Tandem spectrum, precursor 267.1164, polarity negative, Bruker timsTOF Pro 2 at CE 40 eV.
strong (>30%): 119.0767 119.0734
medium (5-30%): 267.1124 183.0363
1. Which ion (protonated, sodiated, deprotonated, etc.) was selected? [M-H]-
2. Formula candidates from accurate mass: C13H20N2O2S (-3.3 ppm), C13H17FN2O3 (+5.1 ppm), C8H18ClFN6O (+8.2 ppm), C18H17FO (-9.9 ppm); 21 CHNOPSFCl formulas within 10 ppm
3. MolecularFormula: C13H20N2O2S
4. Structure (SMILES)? Cc1ccc(NS(=O)(=O)N2CCCCC2)cc1C
